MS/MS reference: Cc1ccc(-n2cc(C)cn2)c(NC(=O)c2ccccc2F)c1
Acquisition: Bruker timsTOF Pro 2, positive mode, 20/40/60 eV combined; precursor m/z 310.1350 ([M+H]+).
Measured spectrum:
74.0152  3%
75.0231  6%
95.0293  35%
123.0243  100%
292.1249  14%
310.1355  25%
